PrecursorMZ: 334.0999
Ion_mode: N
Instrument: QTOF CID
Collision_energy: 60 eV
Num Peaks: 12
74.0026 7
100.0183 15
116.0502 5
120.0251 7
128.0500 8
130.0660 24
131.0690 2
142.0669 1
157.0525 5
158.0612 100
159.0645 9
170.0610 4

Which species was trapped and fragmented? [M-H]-
Write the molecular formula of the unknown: C19H14FN3O2
Canonical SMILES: N#Cc1cc(C(=O)N2CCC3(C2)C(=O)Nc2ccccc23)ccc1F
